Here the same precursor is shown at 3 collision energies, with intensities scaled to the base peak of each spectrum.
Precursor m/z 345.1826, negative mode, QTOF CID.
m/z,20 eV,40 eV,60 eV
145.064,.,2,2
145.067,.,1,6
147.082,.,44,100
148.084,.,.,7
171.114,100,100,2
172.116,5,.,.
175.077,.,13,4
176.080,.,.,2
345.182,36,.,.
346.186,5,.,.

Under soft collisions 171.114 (C8H15N2O2-) leads; under hard collisions 147.082 (C10H11O-) leads.
Q: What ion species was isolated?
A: [M-H]-
Q: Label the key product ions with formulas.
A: 175.077 C11H11O2-, 171.114 C8H15N2O2-, 147.082 C10H11O-
Q: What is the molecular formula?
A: C19H26N2O4
Q: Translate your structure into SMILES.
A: Cc1cc2c(cc1C)C(C(=O)N1CCC(N(C)CC(=O)O)CC1)CO2
